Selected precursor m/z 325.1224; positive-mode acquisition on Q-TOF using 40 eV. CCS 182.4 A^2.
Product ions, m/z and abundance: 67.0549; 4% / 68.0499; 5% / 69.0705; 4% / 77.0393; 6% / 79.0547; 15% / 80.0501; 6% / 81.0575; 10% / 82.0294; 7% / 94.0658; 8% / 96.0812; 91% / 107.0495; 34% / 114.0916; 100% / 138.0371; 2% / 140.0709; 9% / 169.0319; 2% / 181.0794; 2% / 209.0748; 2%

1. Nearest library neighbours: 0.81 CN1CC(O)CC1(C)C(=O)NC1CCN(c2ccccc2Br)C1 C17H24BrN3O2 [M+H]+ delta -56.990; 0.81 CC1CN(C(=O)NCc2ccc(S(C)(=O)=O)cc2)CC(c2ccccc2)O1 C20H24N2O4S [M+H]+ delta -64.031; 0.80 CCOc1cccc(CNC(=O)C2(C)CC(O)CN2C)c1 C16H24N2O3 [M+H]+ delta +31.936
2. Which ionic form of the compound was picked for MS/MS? [M+H]+
3. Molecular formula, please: C15H20N2O4S
4. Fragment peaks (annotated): 114.0916 C6H12NO+, 107.0495 C7H7O+, 96.0812 C6H10N+
5. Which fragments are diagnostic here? 77.0393 = phenyl
6. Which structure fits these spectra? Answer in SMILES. CS(=O)(=O)c1ccc(CNC(=O)N2CC3CCC(C2)O3)cc1
